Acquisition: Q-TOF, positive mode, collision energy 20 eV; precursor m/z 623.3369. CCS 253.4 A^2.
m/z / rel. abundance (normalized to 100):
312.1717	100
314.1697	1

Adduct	[2M+H]+
Formula	C18H21N3O2
